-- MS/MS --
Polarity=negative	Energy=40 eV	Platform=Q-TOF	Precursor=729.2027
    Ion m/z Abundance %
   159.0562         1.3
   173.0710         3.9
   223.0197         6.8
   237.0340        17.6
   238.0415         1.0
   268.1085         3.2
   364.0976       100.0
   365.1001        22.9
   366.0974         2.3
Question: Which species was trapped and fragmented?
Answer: [2M-H]-
Question: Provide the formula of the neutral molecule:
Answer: C16H19N3O5S
Question: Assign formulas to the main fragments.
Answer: 237.0340 C10H9N2O3S-
Question: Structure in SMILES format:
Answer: C1CCC(C(=O)O)N(S(=O)(=O)c2cnn(-c3ccccc3OC)c2)C1
